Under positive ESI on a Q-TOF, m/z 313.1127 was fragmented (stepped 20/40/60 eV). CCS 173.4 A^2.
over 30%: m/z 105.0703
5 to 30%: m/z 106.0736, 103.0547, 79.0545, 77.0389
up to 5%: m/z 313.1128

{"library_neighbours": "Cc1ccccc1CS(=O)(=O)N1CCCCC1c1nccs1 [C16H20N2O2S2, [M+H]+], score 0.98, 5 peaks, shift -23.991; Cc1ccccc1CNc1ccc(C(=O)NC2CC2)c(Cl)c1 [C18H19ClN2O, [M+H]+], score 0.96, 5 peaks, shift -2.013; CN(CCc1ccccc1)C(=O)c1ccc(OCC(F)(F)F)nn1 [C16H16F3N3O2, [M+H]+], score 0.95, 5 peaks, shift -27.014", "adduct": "[M+H]+", "neutral_mass": "312.1045", "candidate_formulas": "C14H23Cl2FO2 (-1.6 ppm), C16H16N4OS (+3.0 ppm), C9H17FN4O7 (-8.7 ppm), C14H26Cl2OS (-8.7 ppm); 48 CHNOPSFCl formulas within 10 ppm", "formula": "C16H16N4OS", "precursor_ion": "C16H17N4OS+", "fragments": "105.0703 C8H9+; 103.0547 C8H7+; 79.0545 C6H7+; 77.0389 C6H5+", "smiles": "Cc1cccc(CS(=O)Cc2nnnn2-c2ccccc2)c1"}
